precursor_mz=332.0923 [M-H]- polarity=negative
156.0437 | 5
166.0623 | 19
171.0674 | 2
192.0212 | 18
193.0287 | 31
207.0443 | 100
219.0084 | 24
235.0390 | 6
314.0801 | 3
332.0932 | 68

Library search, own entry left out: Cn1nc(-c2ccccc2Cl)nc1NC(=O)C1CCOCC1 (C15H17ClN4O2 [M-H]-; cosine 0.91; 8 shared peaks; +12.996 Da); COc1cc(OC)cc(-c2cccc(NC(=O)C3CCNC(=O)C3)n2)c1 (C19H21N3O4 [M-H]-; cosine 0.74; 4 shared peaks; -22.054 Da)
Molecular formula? C15H16ClN5O2
Which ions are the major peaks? 219.0084 C9H4ClN4O-; 207.0443 C9H8ClN4-; 193.0287 C8H6ClN4-
Identify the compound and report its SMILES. CN1C(=O)CCC1C(=O)Nc1nc(-c2ccccc2Cl)nn1C
Instrument: Bruker timsTOF Pro 2
Energy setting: 40 eV
Collision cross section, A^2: 183.2
